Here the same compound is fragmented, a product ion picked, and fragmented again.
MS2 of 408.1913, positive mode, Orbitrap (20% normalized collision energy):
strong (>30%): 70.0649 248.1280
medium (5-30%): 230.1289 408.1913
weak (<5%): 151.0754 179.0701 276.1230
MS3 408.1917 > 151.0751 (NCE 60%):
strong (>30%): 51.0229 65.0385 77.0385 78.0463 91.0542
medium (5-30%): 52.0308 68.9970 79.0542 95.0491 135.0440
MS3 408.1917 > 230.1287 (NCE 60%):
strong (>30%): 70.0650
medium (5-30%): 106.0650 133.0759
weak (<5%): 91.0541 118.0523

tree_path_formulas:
C23H26N3O4+ -(C14H15N3O2)-> C9H11O2+
C23H26N3O4+ -(C10H10O3)-> C13H16N3O+
{"adduct": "[M+H]+", "formula": "C23H25N3O4", "name": "2-(3,5-DIMETHOXYPHENYL)-1-{2-[3-(4-METHYLPHENYL)-1,2,4-OXADIAZOL-5-YL]PYRROLIDIN-1-YL}ETHAN-1-ONE", "smiles": "COc1cc(CC(=O)N2CCCC2c2nc(-c3ccc(C)cc3)no2)cc(OC)c1"}
